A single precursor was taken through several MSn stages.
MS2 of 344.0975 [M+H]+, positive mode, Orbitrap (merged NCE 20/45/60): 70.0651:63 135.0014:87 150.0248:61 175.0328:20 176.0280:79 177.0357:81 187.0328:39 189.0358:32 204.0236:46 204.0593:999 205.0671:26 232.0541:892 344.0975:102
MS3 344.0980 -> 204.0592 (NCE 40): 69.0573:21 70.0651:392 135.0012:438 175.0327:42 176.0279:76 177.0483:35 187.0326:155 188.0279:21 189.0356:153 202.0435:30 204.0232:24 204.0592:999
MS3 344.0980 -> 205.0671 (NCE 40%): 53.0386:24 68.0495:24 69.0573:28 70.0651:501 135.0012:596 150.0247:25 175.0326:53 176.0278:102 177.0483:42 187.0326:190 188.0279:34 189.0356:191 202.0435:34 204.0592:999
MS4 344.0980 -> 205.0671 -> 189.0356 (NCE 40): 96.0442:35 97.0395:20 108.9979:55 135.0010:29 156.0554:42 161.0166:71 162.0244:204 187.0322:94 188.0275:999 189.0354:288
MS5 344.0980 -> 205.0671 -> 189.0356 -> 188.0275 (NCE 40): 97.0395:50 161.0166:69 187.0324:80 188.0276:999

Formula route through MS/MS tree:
C16H15FN5OS+ -(C6H5FN2O)-> C10H10N3S+
Composition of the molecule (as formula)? C16H14FN5OS
Resolved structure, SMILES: O=C(Nc1ccncc1F)C1CCCN1c1ncnc2sccc12
